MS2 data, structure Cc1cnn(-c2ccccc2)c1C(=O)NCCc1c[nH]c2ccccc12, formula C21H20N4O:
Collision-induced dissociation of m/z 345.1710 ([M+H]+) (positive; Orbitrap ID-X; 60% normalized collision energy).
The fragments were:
TALL (>30%): [185.0710]
MEDIUM (5-30%): [116.0495, 118.0651, 130.0651, 144.0808]
SHORT (<5%): [117.0698, 133.0760, 145.0522, 157.0761, 158.0601]
